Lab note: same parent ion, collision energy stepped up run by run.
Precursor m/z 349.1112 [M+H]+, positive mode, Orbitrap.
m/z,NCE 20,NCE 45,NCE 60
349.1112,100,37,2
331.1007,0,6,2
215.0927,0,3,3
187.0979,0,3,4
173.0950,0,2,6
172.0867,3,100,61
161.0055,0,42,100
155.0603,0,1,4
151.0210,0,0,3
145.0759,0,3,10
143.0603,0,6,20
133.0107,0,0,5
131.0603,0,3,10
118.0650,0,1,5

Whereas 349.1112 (C19H17N4OS+) is the most intense fragment under gentle conditions, 161.0055 (C9H5OS+) prevails under harsh ones.
{"fragments": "172.0867 C10H10N3+, 161.0055 C9H5OS+, 143.0603 C9H7N2+", "formula": "C19H16N4OS", "smiles": "Cn1cc(-c2ccc(CNC(=O)c3cc4ccccc4s3)cn2)cn1"}
